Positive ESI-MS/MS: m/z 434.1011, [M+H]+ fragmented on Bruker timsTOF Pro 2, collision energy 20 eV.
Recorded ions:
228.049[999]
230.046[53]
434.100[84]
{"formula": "C20H20FN3O3S2", "fragments": "228.049 C10H11FNO2S+", "smiles": "N#CCCSc1ccccc1NC(=O)C1CCCN1S(=O)(=O)c1ccc(F)cc1"}
